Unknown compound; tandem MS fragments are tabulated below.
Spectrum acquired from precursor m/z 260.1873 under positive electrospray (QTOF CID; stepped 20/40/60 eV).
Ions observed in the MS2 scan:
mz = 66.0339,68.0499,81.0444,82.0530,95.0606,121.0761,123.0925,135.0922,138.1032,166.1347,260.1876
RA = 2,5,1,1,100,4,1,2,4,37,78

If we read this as [M+H]+, the neutral should be 260.1873 - 1.0073 = 259.1800 Da.
How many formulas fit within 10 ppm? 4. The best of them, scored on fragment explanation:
C14H21N5 +1.3 ppm, 99%
C11H22FN5O -3.1 ppm, 95%
C13H26ClN3 -5.8 ppm, 4%
C13H25NO4 +6.4 ppm, 3%
Most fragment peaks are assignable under C14H21N5, so it is kept (+1.3 ppm, RDBE 7).
Sub-formulas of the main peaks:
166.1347 C9H16N3+, loss of C5H6N2
138.1032 C7H12N3+, loss of C7H10N2
121.0761 C7H9N2+, loss of C7H13N3
95.0606 C5H7N2+, loss of C9H15N3
68.0499 C4H6N+, loss of C10H16N4
Observed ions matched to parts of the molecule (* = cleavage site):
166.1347 *N(C)CC1CCc2nccn2C1
138.1032 *CN(C)Cc1c[nH]nc1C
121.0761 *C1CCc2nccn2C1
95.0606 *Cc1c[nH]nc1C
These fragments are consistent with ({5H,6H,7H,8H-imidazo[1,2-a]pyridin-6-yl}methyl)(methyl)[(3-methyl-1H-pyrazol-4-yl)methyl]amine, C14H21N5 (Cc1n[nH]cc1CN(C)CC1CCc2nccn2C1).
